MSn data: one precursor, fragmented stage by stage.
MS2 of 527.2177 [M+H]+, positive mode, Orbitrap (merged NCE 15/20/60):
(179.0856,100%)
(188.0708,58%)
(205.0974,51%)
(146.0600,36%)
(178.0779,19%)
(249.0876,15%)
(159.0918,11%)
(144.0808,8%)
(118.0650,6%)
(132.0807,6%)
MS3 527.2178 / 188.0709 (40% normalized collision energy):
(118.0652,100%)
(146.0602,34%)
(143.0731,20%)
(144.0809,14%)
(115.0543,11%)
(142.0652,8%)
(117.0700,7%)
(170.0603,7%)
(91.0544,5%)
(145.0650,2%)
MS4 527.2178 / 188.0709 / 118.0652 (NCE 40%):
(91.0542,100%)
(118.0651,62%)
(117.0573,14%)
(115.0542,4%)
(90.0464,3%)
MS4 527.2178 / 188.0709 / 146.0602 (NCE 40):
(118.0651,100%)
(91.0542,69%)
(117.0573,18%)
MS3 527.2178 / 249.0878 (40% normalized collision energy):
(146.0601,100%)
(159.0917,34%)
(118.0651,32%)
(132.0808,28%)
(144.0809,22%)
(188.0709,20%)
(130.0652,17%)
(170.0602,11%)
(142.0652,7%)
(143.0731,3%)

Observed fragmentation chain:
C31H31N2O6+, minus C20H21NO4 gives C11H10NO2+, minus C3H2O2 gives C8H8N+
C31H31N2O6+, minus C20H21NO4 gives C11H10NO2+, minus C2H2O gives C9H8NO+
C31H31N2O6+, minus C19H18O2 gives C12H13N2O4+
Predicted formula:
C31H30N2O6
What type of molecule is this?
Benzenoids / Fluorenes
Report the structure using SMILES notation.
CC(C)(C)OC(=O)n1cc(CC(NC(=O)OCC2c3ccccc3-c3ccccc32)C(=O)O)c2ccccc21
Name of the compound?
Fmoc-D-Trp(Boc)-OH
